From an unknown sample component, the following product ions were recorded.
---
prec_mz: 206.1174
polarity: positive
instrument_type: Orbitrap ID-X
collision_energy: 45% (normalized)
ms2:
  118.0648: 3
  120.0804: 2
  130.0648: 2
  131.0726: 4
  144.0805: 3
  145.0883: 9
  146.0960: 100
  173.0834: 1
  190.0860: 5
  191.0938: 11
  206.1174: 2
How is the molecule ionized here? [M+H]+
State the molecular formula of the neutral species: C12H15NO2
List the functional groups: carboxylic acid, aniline nitrogen, benzene ring
Structure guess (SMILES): CN(C)c1ccc(C2(C(=O)O)CC2)cc1
